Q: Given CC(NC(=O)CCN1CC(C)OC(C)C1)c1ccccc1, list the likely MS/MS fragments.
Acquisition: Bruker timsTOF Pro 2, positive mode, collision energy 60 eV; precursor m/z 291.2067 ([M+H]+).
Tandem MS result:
# mz	norm. int.
70.0658	0.21
79.0550	0.05
84.0812	0.26
85.0887	0.15
86.0605	0.16
94.0661	0.06
95.0735	0.12
98.0968	0.12
103.0548	0.07
105.0702	0.22
110.0970	0.48
128.1073	1.00
CCS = 174.1
